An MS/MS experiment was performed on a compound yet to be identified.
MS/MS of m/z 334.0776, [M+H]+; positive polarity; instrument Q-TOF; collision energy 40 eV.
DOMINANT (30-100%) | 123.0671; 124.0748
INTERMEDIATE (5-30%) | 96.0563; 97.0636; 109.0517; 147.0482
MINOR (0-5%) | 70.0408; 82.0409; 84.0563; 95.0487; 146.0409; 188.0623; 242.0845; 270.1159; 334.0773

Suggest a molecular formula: C14H12FN5O2S. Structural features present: aniline nitrogen, sulfonamide, benzene ring, pyridine, aryl fluoride. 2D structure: O=S(=O)(c1cnc2ccc(F)cc2c1)N1CCCn2ncnc21.
